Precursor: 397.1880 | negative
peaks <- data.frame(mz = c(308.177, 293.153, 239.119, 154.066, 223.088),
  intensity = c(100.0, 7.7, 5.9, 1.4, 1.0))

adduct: [M+HCOO]-
formula: C20H24N4O2
fragments: 308.177 C19H22N3O-; 239.119 C15H15N2O-
smiles: c1(C(C)NC(=O)C2CCCN(C(N)=O)C2)ccc(-c2cccnc2)cc1
instrument: Bruker timsTOF Pro 2
collision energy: 40 eV
ccs: 203.7
